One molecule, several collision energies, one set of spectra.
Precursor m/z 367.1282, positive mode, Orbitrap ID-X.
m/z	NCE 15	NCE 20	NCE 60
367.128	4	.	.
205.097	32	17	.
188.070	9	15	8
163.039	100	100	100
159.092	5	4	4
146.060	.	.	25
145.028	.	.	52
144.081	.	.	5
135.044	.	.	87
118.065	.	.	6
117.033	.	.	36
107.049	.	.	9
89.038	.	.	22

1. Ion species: [M+H]+
2. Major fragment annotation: 205.097 C11H13N2O2+; 188.070 C11H10NO2+; 163.039 C9H7O3+; 146.060 C9H8NO+; 145.028 C9H5O2+; 135.044 C8H7O2+; 117.033 C8H5O+; 89.038 C7H5+
3. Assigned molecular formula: C20H18N2O5
4. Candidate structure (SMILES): O=C(C=Cc1ccc(O)c(O)c1)NC(Cc1c[nH]c2ccccc12)C(=O)O
5. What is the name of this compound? N-Caffeoyltryptophan
